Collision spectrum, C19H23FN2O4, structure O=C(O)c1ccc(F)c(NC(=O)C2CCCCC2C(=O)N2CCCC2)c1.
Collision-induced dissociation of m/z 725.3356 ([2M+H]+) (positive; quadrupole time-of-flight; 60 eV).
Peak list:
98.061 11
180.138 14
208.134 100
CCS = 263.4
